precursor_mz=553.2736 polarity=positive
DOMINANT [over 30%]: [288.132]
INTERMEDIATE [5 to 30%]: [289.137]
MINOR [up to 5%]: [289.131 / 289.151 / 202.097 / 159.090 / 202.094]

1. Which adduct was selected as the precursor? [2M+Na]+
2. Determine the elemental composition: C13H19N3O3
3. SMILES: COC(=O)CCNC(=O)c1cn2c(n1)CC(C)CC2
4. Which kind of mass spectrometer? Bruker timsTOF Pro 2
5. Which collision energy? 60 eV
6. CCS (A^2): 247.7
